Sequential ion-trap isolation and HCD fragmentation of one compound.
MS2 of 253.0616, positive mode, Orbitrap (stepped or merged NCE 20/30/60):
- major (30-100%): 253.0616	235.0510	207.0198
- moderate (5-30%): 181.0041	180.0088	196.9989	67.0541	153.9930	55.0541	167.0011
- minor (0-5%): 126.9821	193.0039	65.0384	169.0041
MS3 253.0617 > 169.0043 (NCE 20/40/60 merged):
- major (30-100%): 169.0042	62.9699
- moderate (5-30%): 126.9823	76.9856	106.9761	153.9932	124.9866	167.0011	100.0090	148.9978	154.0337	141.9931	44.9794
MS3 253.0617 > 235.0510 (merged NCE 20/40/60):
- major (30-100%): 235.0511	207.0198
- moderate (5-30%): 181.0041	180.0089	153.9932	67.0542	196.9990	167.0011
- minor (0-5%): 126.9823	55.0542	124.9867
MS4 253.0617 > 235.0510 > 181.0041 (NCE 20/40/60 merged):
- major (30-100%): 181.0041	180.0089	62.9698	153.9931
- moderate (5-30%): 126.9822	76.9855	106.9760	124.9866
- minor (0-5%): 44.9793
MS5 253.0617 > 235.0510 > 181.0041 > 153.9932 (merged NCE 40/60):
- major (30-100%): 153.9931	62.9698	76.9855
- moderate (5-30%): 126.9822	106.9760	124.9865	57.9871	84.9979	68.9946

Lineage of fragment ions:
C9H12F3N2OS+ -(C5H8O)-> C4H4F3N2S+
C9H12F3N2OS+ -(H2O)-> C9H10F3N2S+ -(C4H6)-> C5H4F3N2S+ -(CHN)-> C4H3F3NS+
Which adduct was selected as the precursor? [M+H]+. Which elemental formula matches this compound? C9H11F3N2OS. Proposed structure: OC1CCCN(c2ncc(C(F)(F)F)s2)C1.
